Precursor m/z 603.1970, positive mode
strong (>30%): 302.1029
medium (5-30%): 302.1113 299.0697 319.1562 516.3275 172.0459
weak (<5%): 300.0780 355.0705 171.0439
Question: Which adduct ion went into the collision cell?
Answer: [2M+H]+
Question: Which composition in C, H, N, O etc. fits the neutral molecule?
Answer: C16H15NO5
Question: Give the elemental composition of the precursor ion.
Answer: C32H31N2O10+
Question: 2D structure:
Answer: C1(C(=O)O)COCCN1C(=O)c1cccc(-c2ccoc2)c1
Question: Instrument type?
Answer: Bruker timsTOF Pro 2
Question: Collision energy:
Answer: 20 eV
Question: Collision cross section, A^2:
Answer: 228.2
